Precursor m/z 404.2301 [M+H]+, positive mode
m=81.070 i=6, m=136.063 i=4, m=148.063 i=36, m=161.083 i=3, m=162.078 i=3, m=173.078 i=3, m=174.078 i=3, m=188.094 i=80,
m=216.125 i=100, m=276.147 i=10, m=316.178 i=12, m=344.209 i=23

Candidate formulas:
C20H29N5O4 (+2.2 ppm), C16H33F3N3O3P (+4.1 ppm), C15H35FN3O6P (-4.8 ppm); 63 CHNOPSFCl formulas within 10 ppm
So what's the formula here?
C20H29N5O4
Formula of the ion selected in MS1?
C20H30N5O4+
Give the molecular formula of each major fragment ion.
344.209 C18H26N5O2+, 316.178 C16H22N5O2+, 276.147 C13H18N5O2+, 216.125 C11H14N5+, 188.094 C9H10N5+, 148.063 C6H6N5+, 136.063 C5H6N5+, 81.070 C6H9+
Class-specific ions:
136.063 = protonated adenine
Functional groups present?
ester; alcohol; methoxy; piperidine; imidazole; pyrimidine
What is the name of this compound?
methyl 1-{9-[3-hydroxy-2-(oxolan-3-yl)propyl]-9H-purin-6-yl}-3-methylpiperidine-3-carboxylate
Structure, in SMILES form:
COC(=O)C1(C)CCCN(c2ncnc3c2ncn3CC(CO)C2CCOC2)C1
MS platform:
Bruker timsTOF Pro 2
Which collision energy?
60 eV
CCS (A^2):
199.9
